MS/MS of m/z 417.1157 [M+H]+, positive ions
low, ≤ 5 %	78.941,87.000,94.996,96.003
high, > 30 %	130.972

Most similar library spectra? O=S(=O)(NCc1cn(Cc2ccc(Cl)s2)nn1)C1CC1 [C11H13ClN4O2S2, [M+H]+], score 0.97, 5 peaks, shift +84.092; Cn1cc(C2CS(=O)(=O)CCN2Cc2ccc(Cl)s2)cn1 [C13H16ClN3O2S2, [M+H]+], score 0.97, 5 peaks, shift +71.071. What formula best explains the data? C20H21ClN4O2S. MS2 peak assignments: 130.972 C5H4ClS+. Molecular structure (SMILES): O=C(CCc1nc(-c2ccccc2)no1)N1CCN(Cc2ccc(Cl)s2)CC1. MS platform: Bruker timsTOF Pro 2. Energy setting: 60 eV. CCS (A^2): 193.7.
